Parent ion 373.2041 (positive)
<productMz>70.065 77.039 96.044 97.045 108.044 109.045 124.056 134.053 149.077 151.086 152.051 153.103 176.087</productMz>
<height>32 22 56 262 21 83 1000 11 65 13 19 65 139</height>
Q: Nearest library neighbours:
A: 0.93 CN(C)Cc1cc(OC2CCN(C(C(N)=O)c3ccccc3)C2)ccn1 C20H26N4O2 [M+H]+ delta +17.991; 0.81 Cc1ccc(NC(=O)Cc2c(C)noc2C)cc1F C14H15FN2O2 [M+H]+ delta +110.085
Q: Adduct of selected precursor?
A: [M+H]+
Q: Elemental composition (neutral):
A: C20H25FN4O2
Q: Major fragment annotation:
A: 176.087 C11H11FN+; 124.056 C7H7FN+; 97.045 C6H6F+
Q: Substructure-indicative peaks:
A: 109.045 = fluorobenzyl, 77.039 = phenyl, 70.065 = pyrrolinium (proline/pyrrolidine immonium)
Q: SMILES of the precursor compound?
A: CN(C)Cc1cc(OC2CCN(C(C(N)=O)c3ccc(F)cc3)C2)ccn1
Q: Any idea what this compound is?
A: 2-[3-({2-[(dimethylamino)methyl]pyridin-4-yl}oxy)pyrrolidin-1-yl]-2-(4-fluorophenyl)acetamide
Q: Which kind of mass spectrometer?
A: Bruker timsTOF Pro 2
Q: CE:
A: 60 eV
Q: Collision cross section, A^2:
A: 185.0
